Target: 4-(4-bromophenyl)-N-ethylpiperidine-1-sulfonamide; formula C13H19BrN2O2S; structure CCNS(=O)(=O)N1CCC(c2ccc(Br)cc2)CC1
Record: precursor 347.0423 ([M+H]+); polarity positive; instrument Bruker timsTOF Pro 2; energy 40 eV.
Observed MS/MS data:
238.0236,100% = C11H13BrN+; 154.9495,86% = C6H4Br+; 240.0387,75% = C11H15BrN+; 218.9126,49%; 168.9656,48% = C7H6Br+; 130.0784,46% = C10H10+; 129.0723,38%; 182.9559,25%; 83.0735,24% = C5H9N+; 182.9820,18% = C8H8Br+; 82.0659,16% = C5H8N+; 79.9805,13% = H2NO2S+; 301.9862,10% = C11H13BrNO2S+; 239.0311,9% = C11H14BrN+; 84.0812,8% = C5H10N+; 104.0638,8%; 247.9385,7%; 197.9917,7%
Collision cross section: 175.1
